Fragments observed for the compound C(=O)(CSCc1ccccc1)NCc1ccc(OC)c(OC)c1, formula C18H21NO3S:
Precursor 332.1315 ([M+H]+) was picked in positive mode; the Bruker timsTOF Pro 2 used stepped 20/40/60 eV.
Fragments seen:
151.0760|100 <C9H11O2+>
107.0499|13 <C7H7O+>
91.0549|11 <C7H7+>
135.0449|4 <C8H7O2+>
106.0420|2 <C7H6O+>
Collision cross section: 176.6
